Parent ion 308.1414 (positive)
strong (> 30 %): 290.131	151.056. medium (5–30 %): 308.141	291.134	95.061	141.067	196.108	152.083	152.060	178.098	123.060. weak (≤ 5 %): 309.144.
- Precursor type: [M+H]+
- Monoisotopic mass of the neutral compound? 307.1332
- What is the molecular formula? C15H18FN3O3
- Parent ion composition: C15H19FN3O3+
- Give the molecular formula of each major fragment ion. 290.131 C15H17FN3O2+, 151.056 C9H8FO+, 95.061 C5H7N2+
- Which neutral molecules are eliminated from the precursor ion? H2O (water) to 290.131
- What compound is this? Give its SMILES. Cc1cnn(CC(=O)NCC(O)COc2ccc(F)cc2)c1
- Instrument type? Bruker timsTOF Pro 2
- CE: 20 eV
- Collision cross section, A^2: 169.7
